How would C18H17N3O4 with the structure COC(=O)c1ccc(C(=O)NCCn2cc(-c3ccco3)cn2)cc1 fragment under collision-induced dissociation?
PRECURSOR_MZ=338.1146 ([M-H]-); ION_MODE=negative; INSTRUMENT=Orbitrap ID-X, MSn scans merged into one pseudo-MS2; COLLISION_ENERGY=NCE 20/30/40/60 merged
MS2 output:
strong (>30%): 133.041 [C7H5N2O-]
medium (5-30%): 77.040 [C6H5-] 95.050 [C6H7O-] 104.038 [C6H4N2-] 132.033 [C7H4N2O-]
weak (<5%): 51.024 [C4H3-] 79.019 90.035 [C6H4N-]
